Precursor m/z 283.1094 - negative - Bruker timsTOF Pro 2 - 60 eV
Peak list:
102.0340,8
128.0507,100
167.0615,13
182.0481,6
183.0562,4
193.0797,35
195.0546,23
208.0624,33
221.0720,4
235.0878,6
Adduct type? [M-H]-
Molecule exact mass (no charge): 284.1161
Annotated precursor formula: C16H15N2O3-
Give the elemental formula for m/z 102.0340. C7H4N-
Losses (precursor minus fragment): C4H8O2 (C4H8O2) to 195.0546
Which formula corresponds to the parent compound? C16H16N2O3
What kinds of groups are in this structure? carboxylic acid, amide, benzene ring, pyridine, piperidine
Structure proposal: C1CCCN(C(=O)c2cccc3ccncc23)C1C(=O)O
Molecule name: 1-(isoquinoline-8-carbonyl)piperidine-2-carboxylic acid
